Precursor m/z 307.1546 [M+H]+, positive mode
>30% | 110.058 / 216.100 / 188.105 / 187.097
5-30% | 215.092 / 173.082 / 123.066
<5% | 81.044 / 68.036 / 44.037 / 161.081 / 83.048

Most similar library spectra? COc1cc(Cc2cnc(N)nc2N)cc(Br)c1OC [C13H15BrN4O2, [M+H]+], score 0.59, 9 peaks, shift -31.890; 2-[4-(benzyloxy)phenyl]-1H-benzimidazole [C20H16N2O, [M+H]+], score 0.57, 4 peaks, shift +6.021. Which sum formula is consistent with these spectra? C18H18N4O. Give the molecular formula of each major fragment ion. 216.100 C11H12N4O+, 215.092 C11H11N4O+, 188.105 C10H12N4+, 187.097 C10H11N4+, 123.066 C5H7N4+, 110.058 C4H6N4+. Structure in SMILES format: Nc1ncc(Cc2ccc(OCc3ccccc3)cc2)c(N)n1. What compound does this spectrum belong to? 5-[(4-Benzyloxy)benzyl]-2,4-diaminopyrimidine. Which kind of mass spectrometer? Orbitrap ID-X. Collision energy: NCE 60.
